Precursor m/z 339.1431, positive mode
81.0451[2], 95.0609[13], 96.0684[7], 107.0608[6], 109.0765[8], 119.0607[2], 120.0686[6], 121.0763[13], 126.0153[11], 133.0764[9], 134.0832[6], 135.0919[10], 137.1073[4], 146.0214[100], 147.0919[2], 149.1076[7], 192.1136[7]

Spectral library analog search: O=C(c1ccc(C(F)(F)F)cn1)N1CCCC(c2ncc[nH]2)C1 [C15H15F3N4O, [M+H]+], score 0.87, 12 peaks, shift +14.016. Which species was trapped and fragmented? [M+H]+. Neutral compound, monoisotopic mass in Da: 338.1354. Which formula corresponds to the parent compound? C16H17F3N4O. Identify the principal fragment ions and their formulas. 192.1136 C10H14N3O+, 146.0214 C6H3F3N+, 135.0919 C8H11N2+, 133.0764 C8H9N2+, 126.0153 C6H2F2N+, 121.0763 C7H9N2+, 109.0765 C6H9N2+, 95.0609 C5H7N2+. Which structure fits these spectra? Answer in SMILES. Cn1ccnc1C1CCCN(C(=O)c2ncccc2C(F)(F)F)C1. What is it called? 2-[3-(1-methyl-1H-imidazol-2-yl)piperidine-1-carbonyl]-3-(trifluoromethyl)pyridine. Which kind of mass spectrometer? Bruker timsTOF Pro 2. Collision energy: 60 eV. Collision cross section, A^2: 168.2.
